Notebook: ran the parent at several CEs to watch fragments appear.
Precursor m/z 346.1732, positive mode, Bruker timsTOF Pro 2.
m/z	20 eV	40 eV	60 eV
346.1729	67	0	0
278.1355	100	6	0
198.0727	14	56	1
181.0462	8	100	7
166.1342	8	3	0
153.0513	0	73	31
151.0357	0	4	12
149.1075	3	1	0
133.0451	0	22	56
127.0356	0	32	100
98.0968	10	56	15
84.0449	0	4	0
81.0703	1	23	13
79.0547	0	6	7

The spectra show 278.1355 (C16H18F2NO+) as the strongest signal at low energy, with 127.0356 (C7H5F2+) taking its place at high energy.
Question: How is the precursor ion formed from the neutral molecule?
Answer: [M+H]+
Question: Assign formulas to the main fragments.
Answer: 278.1355 C16H18F2NO+, 198.0727 C10H10F2NO+, 181.0462 C10H7F2O+, 153.0513 C9H7F2+, 151.0357 C9H5F2+, 133.0451 C9H6F+, 127.0356 C7H5F2+, 98.0968 C6H12N+
Question: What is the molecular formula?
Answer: C19H21F2N3O
Question: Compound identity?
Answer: 2-(2,6-difluorophenyl)-N-[2-(1H-pyrazol-1-yl)cyclohexyl]cyclopropane-1-carboxamide
Question: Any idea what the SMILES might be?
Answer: C1C(C(=O)NC2CCCCC2n2cccn2)C1c1c(F)cccc1F
